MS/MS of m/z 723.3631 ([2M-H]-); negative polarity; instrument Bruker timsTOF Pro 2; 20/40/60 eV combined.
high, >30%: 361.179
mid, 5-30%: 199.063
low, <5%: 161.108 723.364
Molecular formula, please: C20H22N6O. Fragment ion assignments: 361.179 C20H21N6O-; 199.063 C10H7N4O-. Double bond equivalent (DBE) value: 13. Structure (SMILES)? N(Cc1cccc(-c2nnc[nH]2)c1)C(=O)C1C2CCC1(c1ccnn1C)C2.
